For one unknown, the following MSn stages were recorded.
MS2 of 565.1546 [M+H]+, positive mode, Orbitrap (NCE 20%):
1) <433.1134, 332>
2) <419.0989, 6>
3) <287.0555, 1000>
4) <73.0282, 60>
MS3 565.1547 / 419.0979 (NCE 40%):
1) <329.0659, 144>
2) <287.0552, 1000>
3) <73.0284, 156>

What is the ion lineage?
C26H29O14+, minus C6H10O4 gives C20H19O10+
- Provide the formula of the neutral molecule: C26H28O14
- NPClassifier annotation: Shikimates and Phenylpropanoids > Flavonoids
- Identify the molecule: Kaenpferol 3-xyloside 7-rhamnoside
- Structure, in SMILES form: CC1OC(Oc2cc(O)c3c(=O)c(OC4OCC(O)C(O)C4O)c(-c4ccc(O)cc4)oc3c2)C(O)C(O)C1O
- Producer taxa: Vicia faba, Lotus tenuis, Lotus hirsutus, Lotus edulis
